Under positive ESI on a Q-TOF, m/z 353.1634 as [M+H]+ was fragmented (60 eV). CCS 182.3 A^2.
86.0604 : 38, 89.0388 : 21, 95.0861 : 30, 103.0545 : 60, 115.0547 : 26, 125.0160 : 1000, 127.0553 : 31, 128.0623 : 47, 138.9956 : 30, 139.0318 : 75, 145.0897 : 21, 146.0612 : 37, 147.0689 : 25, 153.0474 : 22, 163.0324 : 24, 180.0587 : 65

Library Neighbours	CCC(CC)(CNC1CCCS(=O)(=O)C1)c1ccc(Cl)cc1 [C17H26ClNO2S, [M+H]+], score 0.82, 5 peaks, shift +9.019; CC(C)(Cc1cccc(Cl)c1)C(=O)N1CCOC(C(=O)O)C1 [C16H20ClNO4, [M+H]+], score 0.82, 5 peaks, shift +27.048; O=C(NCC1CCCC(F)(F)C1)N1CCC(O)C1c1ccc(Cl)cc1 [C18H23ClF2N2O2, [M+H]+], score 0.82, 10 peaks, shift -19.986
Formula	C18H25ClN2O3
Fragments	180.0587 C10H11ClN+; 139.0318 C8H8Cl+; 128.0623 C10H8+; 125.0160 C7H6Cl+; 103.0545 C8H7+
Diagnostic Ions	125.0160 = chlorobenzyl
Smiles	CC1(C)CC(NC(=O)N2CCC(O)C2c2ccc(Cl)cc2)CCO1
